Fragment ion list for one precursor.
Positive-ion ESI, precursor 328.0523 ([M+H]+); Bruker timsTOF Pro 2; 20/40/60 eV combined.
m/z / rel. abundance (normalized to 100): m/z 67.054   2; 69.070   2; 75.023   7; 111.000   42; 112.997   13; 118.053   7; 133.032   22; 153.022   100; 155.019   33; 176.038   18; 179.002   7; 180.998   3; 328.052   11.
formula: C13H14ClN3O3S
smiles: c1(Cl)cccc(-c2noc(NCC3CCS(=O)(=O)C3)n2)c1
